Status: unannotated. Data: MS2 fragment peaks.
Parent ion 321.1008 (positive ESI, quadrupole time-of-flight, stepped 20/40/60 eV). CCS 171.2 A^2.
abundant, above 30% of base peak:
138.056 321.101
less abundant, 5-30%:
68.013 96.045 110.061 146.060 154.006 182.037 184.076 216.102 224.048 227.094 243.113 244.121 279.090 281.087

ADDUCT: [M+H]+
PRECURSOR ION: C16H18ClN2O3+
FRAGMENTS: 279.090 C14H16ClN2O2+, 244.121 C14H16N2O2+, 146.060 C9H8NO+, 138.056 C7H8NO2+, 96.045 C5H6NO+
FORMULA: C16H17ClN2O3
RDBE: 9
GROUPS: amide, benzene ring, aryl chloride
SMILES: CCc1noc(C)c1C(=O)N1CC(C)Oc2c(Cl)cccc21
